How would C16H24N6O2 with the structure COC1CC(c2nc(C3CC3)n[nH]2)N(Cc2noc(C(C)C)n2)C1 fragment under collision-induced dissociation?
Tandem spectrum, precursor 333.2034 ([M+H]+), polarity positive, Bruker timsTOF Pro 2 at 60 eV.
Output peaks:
78.035  498 [C5H4N+]
80.050  625 [C5H6N+]
82.053  136 [C4H6N2+]
86.061  286 [C4H8NO+]
95.061  505 [C5H7N2+]
107.061  97 [C6H7N2+]
108.057  98 [C5H6N3+]
110.072  209 [C5H8N3+]
112.076  214 [C6H10NO+]
120.056  242 [C6H6N3+]
122.072  958 [C6H8N3+]
132.059  406
133.077  177 [C8H9N2+]
136.088  999 [C7H10N3+]
160.088  797 [C9H10N3+]
162.104  180 [C9H12N3+]
